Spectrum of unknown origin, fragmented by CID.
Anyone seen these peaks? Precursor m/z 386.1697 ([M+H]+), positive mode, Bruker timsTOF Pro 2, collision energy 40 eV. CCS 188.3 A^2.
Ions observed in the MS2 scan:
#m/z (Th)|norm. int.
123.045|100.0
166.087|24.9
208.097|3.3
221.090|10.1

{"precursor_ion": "C18H23F3N3O3+", "fragments": "221.090 C9H12F3N2O+; 208.097 C11H14NO3+; 166.087 C9H12NO2+; 123.045 C7H7O2+", "formula": "C18H22F3N3O3", "smiles": "CCc1ccc(C(=O)N2CCOCC2c2c(C)nn(CC(F)(F)F)c2C)o1"}
